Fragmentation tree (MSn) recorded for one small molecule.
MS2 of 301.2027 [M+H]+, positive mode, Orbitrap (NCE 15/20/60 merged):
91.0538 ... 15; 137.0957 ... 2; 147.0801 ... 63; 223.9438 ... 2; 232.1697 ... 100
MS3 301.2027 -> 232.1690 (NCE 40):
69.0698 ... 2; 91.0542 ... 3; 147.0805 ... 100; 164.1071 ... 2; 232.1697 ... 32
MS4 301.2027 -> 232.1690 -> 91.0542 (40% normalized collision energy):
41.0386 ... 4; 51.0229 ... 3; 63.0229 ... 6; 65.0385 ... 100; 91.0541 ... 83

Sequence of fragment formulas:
C17H25N4O+ -(C2H3N3)-> C15H22NO+ -(C8H15NO)-> C7H7+
Formula: C17H24N4O
Smiles: CCCc1ccc(C(=O)NC(Cn2ccnn2)C(C)C)cc1
